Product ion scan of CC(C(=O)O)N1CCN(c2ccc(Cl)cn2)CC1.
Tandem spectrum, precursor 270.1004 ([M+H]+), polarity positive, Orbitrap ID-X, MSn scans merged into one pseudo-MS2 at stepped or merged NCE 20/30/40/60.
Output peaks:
>30% at m/z 155.0369.
5-30% at m/z 270.1001 / 224.0948 / 181.0526 / 130.0053 / 111.9948 / 76.0181 / 70.0650.
